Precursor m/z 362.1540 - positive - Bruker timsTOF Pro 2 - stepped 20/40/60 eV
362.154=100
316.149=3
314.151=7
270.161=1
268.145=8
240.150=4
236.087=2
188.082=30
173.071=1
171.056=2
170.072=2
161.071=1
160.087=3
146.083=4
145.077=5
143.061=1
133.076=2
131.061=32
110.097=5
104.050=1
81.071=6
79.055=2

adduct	[M+H]+
neutral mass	361.1460
candidate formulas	C13H26F3N3OS2 (-0.6 ppm), C18H23N3O3S (+2.0 ppm), C14H27F3NO2PS (+4.2 ppm), C19H24NO4P (+6.7 ppm), C15H25Cl2N5O (+8.6 ppm); 78 CHNOPSFCl formulas within 10 ppm
formula	C18H23N3O3S
fragments	268.145 C16H18N3O+, 188.082 C10H10N3O+, 131.061 C8H7N2+
smiles	CSCc1nc2ccccc2n1CC(=O)NC1(C(=O)O)CCCCC1
name	1-(2-{2-[(methylsulfanyl)methyl]-1H-1,3-benzodiazol-1-yl}acetamido)cyclohexane-1-carboxylic acid
